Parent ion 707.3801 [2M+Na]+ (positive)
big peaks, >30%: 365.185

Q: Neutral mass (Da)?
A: 342.1943
Q: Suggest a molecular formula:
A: C20H26N2O3
Q: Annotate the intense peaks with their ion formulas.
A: 365.185 C20H26N2NaO3+
Q: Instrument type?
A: Bruker timsTOF Pro 2
Q: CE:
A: 40 eV
Q: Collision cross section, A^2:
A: 256.6
